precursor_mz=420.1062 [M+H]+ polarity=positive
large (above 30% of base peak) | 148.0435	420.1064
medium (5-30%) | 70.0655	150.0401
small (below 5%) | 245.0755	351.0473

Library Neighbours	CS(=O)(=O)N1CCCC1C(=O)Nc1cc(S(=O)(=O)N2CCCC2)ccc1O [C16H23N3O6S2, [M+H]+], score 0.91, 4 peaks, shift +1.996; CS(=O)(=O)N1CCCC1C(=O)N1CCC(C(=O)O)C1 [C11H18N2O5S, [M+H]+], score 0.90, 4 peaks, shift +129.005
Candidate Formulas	C16H22FN3O5S2 (+1.0 ppm), C15H23FN5O2PS2 (-6.1 ppm), C15H15FN9O3P (-7.2 ppm), C10H22Cl2F3N5O5 (+9.3 ppm); 218 CHNOPSFCl formulas within 10 ppm
Formula	C16H22FN3O5S2
Fragments	245.0755 C10H14FN2O2S+; 148.0435 C5H10NO2S+; 70.0655 C4H8N+
Diagnostic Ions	70.0655 = pyrrolinium (proline/pyrrolidine immonium)
Smiles	CS(=O)(=O)N1CCCC1C(=O)N1CCN(S(=O)(=O)c2ccccc2F)CC1
Instrument	Bruker timsTOF Pro 2
Collision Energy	20/40/60 eV combined
Ccs	191.5
